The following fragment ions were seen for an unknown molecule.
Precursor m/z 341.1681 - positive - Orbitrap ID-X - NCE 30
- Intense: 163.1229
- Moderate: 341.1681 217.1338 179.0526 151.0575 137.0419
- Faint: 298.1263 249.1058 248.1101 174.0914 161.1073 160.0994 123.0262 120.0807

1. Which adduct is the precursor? [M+H]+
2. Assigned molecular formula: C20H24N2OS
3. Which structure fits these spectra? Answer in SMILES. C1CN(C(=O)CCSc2ccc(C)cc2)CCN1c1ccccc1
